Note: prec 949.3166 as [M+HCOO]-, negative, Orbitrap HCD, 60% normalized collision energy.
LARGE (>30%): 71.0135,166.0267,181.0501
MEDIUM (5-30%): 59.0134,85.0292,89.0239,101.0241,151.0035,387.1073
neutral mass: 904.3212
precursor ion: C41H57O25-
fragments: 101.0241 C4H5O3-, 89.0239 C3H5O3-, 85.0292 C4H5O2-, 71.0135 C3H3O2-, 59.0134 C2H3O2-
diagnostic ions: 59.0134 = acetate or sugar cross-ring ion
formula: C40H56O23
rdbe: 13
class: Lignans, neolignans and related compounds / Lignan glycosides
groups: alcohol, methoxy, glycoside, benzene ring
smiles: COc1cc(C2OCC3C(c4cc(OC)c(OC5OC(COC6OC(CO)C(O)C(O)C6O)C(O)C(O)C5O)c(OC)c4)OCC23)cc(OC)c1OC1OC(CO)C(O)C(O)C1O
